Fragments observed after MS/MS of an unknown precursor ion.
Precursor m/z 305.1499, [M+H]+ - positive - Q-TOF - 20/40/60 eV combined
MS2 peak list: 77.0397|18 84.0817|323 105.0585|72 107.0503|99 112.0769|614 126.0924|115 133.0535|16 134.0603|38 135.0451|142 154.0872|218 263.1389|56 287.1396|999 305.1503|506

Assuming [M+H]+, what neutral mass results? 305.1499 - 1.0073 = 304.1426 Da.
Elemental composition C16H20N2O4 (+1.0 ppm, RDBE 8), picked from 29 formulas within 10 ppm.
Peak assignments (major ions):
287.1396 C16H19N2O3+, loss of water (H2O)
263.1389 C14H19N2O3+, loss of ketene (C2H2O)
154.0872 C8H12NO2+, loss of C8H9NO2
135.0451 C8H7O2+, loss of C8H14N2O2
126.0924 C7H12NO+, loss of C9H9NO3
112.0769 C6H10NO+, loss of C10H11NO3
107.0503 C7H7O+, loss of C9H14N2O3
105.0585 C7H7N+, loss of C9H14NO4
84.0817 C5H10N+, loss of C11H11NO4; tetrahydropyridinium (piperidine type)
Fragments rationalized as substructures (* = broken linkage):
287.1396 *C(=O)c1ccc(CNC(=O)C2CCCN(C(C)=O)C2)cc1
263.1389 *N1CCCC(C(=O)NCc2ccc(C(=O)O)cc2)C1
154.0872 *C(=O)C1CCCN(C(C)=O)C1
135.0451 *Cc1ccc(C(=O)O)cc1
The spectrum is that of 4-{[(1-acetylpiperidin-3-yl)formamido]methyl}benzoic acid, C16H20N2O4, SMILES CC(=O)N1CCCC(C(=O)NCc2ccc(C(=O)O)cc2)C1.
